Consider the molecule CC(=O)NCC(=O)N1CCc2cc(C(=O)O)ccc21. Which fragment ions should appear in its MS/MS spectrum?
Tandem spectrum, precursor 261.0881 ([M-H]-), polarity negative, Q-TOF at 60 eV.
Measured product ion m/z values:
peak_mz: 116.0509,118.0636,143.0613,173.0729
Relative: 100,9,6,4
CCS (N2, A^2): 170.7
